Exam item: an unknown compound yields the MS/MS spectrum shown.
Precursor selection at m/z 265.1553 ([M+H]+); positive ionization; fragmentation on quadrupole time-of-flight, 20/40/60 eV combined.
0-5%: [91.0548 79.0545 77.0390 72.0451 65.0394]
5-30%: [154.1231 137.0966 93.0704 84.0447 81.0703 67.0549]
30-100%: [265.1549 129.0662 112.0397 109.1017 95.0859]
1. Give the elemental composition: C14H20N2O3
2. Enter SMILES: COc1cc(CNC(=O)CC2CC3CCC2C3)on1
